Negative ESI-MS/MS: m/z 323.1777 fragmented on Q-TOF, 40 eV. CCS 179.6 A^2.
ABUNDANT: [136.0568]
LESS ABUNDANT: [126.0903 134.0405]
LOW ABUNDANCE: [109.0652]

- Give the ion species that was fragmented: [M-H]-
- What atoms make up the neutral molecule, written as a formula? C17H25FN2O3
- Assigned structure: COC(CNC(=O)NC1CCCCC1CO)c1ccc(F)cc1
